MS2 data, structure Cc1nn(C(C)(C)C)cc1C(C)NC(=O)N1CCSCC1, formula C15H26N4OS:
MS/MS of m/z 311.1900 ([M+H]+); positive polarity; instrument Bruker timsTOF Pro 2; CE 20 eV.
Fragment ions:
83.061 / 62; 104.053 / 15; 109.077 / 82; 130.033 / 27; 139.124 / 3; 147.060 / 3; 152.083 / 2; 173.075 / 100; 255.128 / 58; 311.191 / 23
CCS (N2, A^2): 180.6
